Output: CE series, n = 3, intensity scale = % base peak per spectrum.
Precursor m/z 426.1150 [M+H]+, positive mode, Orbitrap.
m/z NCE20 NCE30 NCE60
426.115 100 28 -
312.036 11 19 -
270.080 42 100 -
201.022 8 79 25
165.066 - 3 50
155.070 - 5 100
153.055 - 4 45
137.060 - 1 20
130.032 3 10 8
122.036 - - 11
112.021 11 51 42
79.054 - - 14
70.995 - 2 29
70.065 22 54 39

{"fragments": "270.080 C12H16NO4S+, 201.022 C8H9O4S+, 137.060 C8H9O2+, 122.036 C7H6O2+, 112.021 C5H6NS+, 79.054 C6H7+, 70.065 C4H8N+", "formula": "C18H23N3O5S2", "smiles": "COc1ccc(S(=O)(=O)N2CCCC2C(=O)NCc2csc(C)n2)cc1OC", "name": "1-[(3,4-DIMETHOXYPHENYL)SULFONYL]-N-[(2-METHYL-1,3-THIAZOL-4-YL)METHYL]PROLINAMIDE"}
